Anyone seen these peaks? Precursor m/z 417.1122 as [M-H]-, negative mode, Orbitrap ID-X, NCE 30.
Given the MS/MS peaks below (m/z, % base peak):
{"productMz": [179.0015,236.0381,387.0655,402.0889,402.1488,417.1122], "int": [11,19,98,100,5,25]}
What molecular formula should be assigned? C20H22N2O6S
Which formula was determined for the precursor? C20H21N2O6S-
Q: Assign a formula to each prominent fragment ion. 402.0889 C19H18N2O6S-, 387.0655 C18H15N2O6S-, 236.0381 C11H10NO3S-
Calculate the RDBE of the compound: 11
Which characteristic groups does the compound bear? methoxy, aniline nitrogen, sulfonamide, benzene ring
Give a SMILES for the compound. COc1cc(NS(=O)(=O)c2ccc(-c3c(C)noc3C)cc2)cc(OC)c1OC
Proposed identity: 4-(3,5-DIMETHYL-1,2-OXAZOL-4-YL)-N-(3,4,5-TRIMETHOXYPHENYL)BENZENE-1-SULFONAMIDE
